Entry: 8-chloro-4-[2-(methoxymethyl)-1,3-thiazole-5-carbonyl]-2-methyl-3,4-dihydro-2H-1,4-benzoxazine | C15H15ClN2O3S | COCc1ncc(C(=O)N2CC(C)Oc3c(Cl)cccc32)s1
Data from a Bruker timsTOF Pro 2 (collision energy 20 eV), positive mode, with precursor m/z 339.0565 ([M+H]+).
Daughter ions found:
220.054 <8>
238.010 <3>
248.048 <2>
249.054 <2>
261.043 <5>
266.004 <11>
272.062 <6>
273.043 <6>
274.051 <8>
307.031 <100>
339.057 <16>
